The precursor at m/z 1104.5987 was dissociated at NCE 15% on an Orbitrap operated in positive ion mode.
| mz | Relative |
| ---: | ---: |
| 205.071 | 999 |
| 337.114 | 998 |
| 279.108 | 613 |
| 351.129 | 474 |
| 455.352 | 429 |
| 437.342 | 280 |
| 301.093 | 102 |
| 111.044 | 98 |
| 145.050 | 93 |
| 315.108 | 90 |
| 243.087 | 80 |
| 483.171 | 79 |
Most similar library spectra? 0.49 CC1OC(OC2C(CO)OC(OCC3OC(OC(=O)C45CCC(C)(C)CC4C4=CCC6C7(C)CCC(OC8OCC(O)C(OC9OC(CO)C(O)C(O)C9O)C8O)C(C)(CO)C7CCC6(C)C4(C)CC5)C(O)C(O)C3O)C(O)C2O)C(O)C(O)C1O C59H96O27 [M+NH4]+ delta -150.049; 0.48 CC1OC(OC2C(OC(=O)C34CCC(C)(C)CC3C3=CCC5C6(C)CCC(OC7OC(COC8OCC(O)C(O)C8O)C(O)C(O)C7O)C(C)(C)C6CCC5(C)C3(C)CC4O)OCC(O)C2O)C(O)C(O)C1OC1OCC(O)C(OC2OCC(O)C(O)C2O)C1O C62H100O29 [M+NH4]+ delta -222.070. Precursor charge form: [M+NH4]+. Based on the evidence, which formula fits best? C54H86O22. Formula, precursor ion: C54H90NO22+. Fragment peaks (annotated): 455.352 C30H47O3+; 437.342 C30H45O2+; 351.129 C14H23O10+; 337.114 C13H21O10+; 301.093 C13H17O8+; 279.108 C11H19O8+; 205.071 C8H13O6+; 111.044 C6H7O2+. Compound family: Prenol lipids / Terpene glycosides. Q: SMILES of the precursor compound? CC(=O)OC1C(O)COC(OC2C(C)OC(OC3C(OC4C(OC5CCC6(C)C(CCC7(C)C6CC=C6C8CC(C)(C)CCC8(C(=O)O)CCC67C)C5(C)CO)OC(CO)C(O)C4O)OCC(O)C3O)C(O)C2O)C1O.
